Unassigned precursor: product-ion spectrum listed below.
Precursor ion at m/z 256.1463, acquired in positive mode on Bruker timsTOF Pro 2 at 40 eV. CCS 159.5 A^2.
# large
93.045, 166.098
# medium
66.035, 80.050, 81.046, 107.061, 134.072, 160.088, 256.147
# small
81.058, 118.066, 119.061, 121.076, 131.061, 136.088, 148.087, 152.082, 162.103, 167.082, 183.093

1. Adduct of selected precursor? [M+H]+
2. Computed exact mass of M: 255.1383
3. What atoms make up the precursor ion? C12H19FN3O2+
4. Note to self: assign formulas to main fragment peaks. 162.103 C9H12N3+, 119.061 C7H7N2+, 93.045 C5H5N2+
5. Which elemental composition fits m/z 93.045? C5H5N2+
6. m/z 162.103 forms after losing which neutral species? C3H7FO2
7. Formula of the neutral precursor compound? C12H18FN3O2
8. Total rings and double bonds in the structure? 5
9. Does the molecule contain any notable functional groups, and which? methoxy; pyrimidine
10. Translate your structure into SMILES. COCc1nc(C)cc(N2CC(OCCF)C2)n1
11. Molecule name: 4-[3-(2-fluoroethoxy)azetidin-1-yl]-2-(methoxymethyl)-6-methylpyrimidine
